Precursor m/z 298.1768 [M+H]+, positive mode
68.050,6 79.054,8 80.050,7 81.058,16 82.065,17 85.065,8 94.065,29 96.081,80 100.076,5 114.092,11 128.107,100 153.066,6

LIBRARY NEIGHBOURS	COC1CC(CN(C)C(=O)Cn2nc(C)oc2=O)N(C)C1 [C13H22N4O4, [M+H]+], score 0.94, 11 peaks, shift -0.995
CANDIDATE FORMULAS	C11H24FN3O5 (-1.6 ppm), C14H23N3O4 (+2.2 ppm), C9H24ClN7O2 (+5.1 ppm), C12H20FN7O (-6.1 ppm); 19 CHNOPSFCl formulas within 10 ppm
FORMULA	C14H23N3O4
FRAGMENTS	128.107 C7H14NO+, 114.092 C6H12NO+, 96.081 C6H10N+, 94.065 C6H8N+, 85.065 C5H9O+, 82.065 C5H8N+, 81.058 C5H7N+, 79.054 C6H7+
GROUPS	amide; methoxy; tertiary amine; pyrrolidine
SMILES	COCc1cc(C(=O)N(C)CC2CC(OC)CN2C)no1
NAME	N-{[(2S,4S)-4-methoxy-1-methylpyrrolidin-2-yl]methyl}-5-(methoxymethyl)-N-methyl-1,2-oxazole-3-carboxamide
INSTRUMENT	Bruker timsTOF Pro 2
COLLISION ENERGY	40 eV
CCS	168.4
